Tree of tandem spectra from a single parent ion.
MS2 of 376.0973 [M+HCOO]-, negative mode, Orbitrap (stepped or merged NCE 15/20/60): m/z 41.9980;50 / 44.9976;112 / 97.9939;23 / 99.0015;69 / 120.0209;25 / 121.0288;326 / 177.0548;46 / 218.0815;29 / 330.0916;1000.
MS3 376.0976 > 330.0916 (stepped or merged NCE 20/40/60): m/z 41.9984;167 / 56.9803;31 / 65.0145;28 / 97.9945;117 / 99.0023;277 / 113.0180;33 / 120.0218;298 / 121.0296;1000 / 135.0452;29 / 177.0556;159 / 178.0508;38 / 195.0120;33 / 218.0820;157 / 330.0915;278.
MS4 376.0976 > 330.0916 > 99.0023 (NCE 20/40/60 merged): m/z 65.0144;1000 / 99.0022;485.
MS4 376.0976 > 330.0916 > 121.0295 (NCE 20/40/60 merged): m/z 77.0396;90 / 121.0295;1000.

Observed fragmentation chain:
C17H18N3O5S- -(CH2O2)-> C16H16N3O3S- -(C13H13NO3)-> C3H3N2S-
C17H18N3O5S- -(CH2O2)-> C16H16N3O3S- -(C9H11N3OS)-> C7H5O2-
Give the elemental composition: C16H17N3O3S. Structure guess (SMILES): COC(=O)c1ccc(C(=O)NC2CCN(c3nccs3)C2)cc1.
